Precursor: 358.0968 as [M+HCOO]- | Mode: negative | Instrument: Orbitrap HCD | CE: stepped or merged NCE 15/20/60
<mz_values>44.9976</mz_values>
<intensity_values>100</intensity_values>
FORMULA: C14H19NO5S
GROUPS: sulfonamide, piperidine
SMILES: Cc1cc(OC2CCN(S(=O)(=O)C3CC3)CC2)cc(=O)o1
